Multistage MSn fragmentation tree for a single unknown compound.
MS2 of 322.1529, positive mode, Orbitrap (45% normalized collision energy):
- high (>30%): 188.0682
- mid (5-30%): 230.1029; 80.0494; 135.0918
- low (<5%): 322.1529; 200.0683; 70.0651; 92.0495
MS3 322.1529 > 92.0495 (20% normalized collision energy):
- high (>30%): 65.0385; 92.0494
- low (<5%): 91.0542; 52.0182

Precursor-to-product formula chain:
C17H19F3N3+ -(C11H13F3N2)-> C6H6N+
ADDUCT: [M+H]+
FORMULA: C17H18F3N3
SMILES: FC(F)(F)c1cccc(N2CCN(Cc3ccncc3)CC2)c1
